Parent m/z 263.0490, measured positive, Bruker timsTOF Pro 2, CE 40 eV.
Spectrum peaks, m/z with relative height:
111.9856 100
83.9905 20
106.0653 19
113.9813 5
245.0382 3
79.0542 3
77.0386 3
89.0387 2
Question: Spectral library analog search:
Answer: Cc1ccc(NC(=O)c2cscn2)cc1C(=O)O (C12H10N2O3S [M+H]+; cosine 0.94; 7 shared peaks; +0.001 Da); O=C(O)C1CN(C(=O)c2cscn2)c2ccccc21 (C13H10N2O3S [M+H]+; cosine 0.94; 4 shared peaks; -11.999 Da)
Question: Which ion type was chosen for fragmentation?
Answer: [M+H]+
Question: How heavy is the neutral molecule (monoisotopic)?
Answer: 262.0412
Question: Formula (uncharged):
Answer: C12H10N2O3S
Question: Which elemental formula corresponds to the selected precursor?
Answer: C12H11N2O3S+
Question: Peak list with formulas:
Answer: 245.0382 C12H9N2O2S+; 111.9856 C4H2NOS+; 106.0653 C7H8N+; 83.9905 C3H2NS+; 79.0542 C6H7+
Question: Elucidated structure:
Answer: O=C(O)Cc1ccc(NC(=O)c2cscn2)cc1
